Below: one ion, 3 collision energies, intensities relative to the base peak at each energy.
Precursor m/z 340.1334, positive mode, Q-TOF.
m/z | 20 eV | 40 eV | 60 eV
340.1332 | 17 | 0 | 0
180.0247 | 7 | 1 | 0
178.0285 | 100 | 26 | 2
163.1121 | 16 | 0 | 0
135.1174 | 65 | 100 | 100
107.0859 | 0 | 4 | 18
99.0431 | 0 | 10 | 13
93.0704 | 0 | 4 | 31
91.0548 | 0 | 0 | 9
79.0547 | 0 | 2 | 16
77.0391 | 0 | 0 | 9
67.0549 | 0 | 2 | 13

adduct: [M+H]+
formula: C15H21N3O4S
smiles: CS(=O)(=O)Cc1noc(NC(=O)C2C3CC4CC(C3)CC2C4)n1
name: N-[3-(methanesulfonylmethyl)-1,2,4-oxadiazol-5-yl]adamantane-2-carboxamide
